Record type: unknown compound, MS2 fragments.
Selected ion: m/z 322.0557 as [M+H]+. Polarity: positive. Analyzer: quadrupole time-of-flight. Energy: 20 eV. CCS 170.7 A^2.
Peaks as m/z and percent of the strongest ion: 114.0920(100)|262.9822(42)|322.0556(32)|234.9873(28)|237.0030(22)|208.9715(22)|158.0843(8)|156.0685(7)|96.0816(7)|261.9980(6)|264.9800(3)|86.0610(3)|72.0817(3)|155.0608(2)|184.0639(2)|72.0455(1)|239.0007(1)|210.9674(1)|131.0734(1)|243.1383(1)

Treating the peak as [M+H]+ leaves a neutral of 322.0557 - 1.0073 = 321.0484 Da.
Allowing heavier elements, C14H16BrN3O fits at +2.3 ppm (RDBE 8).
Product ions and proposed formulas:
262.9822 C11H8BrN2O+, loss of C3H9N
237.0030 C10H10BrN2+, loss of C4H7NO
234.9873 C10H8BrN2+, loss of C4H9NO
208.9715 C8H6BrN2+, loss of C6H11NO
114.0920 C6H12NO+, loss of C8H5BrN2
Assigned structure C1C(C(=O)NCCC)CN1c1ccc(Br)cc1C#N; molecular formula C14H16BrN3O.
